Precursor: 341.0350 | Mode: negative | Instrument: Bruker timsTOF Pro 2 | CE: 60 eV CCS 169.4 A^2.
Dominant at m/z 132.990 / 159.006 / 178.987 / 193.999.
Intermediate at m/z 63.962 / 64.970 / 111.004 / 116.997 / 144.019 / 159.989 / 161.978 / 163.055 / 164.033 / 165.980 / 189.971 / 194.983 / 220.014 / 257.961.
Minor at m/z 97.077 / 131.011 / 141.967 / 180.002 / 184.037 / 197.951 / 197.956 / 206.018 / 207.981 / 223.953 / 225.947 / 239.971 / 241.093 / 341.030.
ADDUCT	[M-H]-
NEUTRAL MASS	342.0417
PRECURSOR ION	C12H13ClF3N2O2S-
FRAGMENTS	144.019 C7H3F3-, 64.970 HO2S-, 63.962 O2S-
FORMULA	C12H14ClF3N2O2S
RDBE	5
GROUPS	secondary amine; sulfonamide; benzene ring; piperidine; trifluoromethyl; aryl chloride
SMILES	O=S(=O)(NC1CCNCC1)c1ccc(Cl)c(C(F)(F)F)c1
